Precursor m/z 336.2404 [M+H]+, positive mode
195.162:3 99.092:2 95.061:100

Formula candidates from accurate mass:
C16H34ClN3O2 (-2.5 ppm), C17H29N5O2 (+3.0 ppm), C12H27F2N9 (-7.8 ppm); 10 CHNOPSFCl formulas within 10 ppm
Formula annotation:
C17H29N5O2
Peak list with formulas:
95.061 C5H7N2+
Write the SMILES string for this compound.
COC1CCC(NC(=O)N2CCCN(Cc3cnn(C)c3)CC2)C1
Molecule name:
N-(3-methoxycyclopentyl)-4-[(1-methyl-1H-pyrazol-4-yl)methyl]-1,4-diazepane-1-carboxamide
Instrument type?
Bruker timsTOF Pro 2
Energy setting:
40 eV
Collision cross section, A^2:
183.2
